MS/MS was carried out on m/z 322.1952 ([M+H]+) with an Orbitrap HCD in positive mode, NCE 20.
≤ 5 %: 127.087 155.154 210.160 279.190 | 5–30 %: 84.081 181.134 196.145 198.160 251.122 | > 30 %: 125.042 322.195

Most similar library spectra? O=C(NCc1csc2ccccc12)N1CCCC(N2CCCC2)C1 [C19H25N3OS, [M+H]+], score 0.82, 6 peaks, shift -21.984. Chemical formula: C17H27N3OS. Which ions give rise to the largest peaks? 198.160 C10H20N3O+; 196.145 C10H18N3O+; 125.042 C7H9S+. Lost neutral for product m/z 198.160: C7H8S. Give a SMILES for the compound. CCc1ccc(CNC(=O)N2CCCC(N3CCCC3)C2)s1.
